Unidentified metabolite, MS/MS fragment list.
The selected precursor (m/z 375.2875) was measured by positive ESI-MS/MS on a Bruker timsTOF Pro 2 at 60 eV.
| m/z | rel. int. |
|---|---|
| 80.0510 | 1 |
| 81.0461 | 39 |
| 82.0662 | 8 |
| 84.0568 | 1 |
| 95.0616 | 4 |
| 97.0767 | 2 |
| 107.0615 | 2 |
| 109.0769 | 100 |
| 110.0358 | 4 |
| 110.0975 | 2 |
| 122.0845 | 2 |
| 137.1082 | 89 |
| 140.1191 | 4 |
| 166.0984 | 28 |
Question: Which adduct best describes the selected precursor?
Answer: [M+H]+
Question: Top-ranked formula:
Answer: C20H34N6O
Question: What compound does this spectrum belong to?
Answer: 3-(1,3-di-tert-butyl-1H-pyrazol-5-yl)-1-[1-(1-ethyl-1H-pyrazol-4-yl)propyl]urea
Question: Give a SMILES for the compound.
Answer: CCC(NC(=O)Nc1cc(C(C)(C)C)nn1C(C)(C)C)c1cnn(CC)c1
